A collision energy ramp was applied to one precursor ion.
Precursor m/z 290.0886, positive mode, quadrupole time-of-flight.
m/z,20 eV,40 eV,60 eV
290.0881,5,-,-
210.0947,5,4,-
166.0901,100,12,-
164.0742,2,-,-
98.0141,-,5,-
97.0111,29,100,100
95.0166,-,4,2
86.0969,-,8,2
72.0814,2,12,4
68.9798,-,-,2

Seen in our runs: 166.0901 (C6H16NO2S+) tops the low-energy scan, 97.0111 (C5H5S+) tops the high-energy scan.
- Fragmented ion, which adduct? [M+H]+
- Which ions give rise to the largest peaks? 166.0901 C6H16NO2S+, 97.0111 C5H5S+, 72.0814 C4H10N+
- Composition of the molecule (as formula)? C12H19NO3S2
- Proposed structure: CCN(C(=O)Cc1cccs1)C(C)CS(C)(=O)=O
